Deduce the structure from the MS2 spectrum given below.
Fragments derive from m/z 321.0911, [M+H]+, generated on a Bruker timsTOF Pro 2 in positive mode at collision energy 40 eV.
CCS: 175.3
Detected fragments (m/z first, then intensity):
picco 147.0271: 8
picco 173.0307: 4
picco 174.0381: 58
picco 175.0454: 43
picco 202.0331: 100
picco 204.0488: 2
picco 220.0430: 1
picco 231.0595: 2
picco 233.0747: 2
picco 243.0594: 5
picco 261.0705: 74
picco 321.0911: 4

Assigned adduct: [M+H]+. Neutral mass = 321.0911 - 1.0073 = 320.0838 Da.
formula_candidates=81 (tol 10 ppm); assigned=C15H16N2O4S; error=+2.3 ppm; rdbe=9
Taking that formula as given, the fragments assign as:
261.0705 C13H13N2O2S+, loss of C2H4O2
243.0594 C13H11N2OS+, loss of C2H6O3
202.0331 C11H8NOS+, loss of C4H9NO3
175.0454 C10H9NS+, loss of C5H8NO4
174.0381 C10H8NS+, loss of C5H9NO4
Substructure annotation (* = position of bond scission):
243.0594 *C(*)CNC(=O)c1ccc(-c2cccs2)nc1C
202.0331 *C(=O)c1ccc(-c2cccs2)nc1C
175.0454 *c1ccc(-c2cccs2)nc1C
174.0381 *c1ccc(-c2cccs2)nc1C
Final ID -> COC(CNC(=O)c1ccc(-c2cccs2)nc1C)C(=O)O | C15H16N2O4S
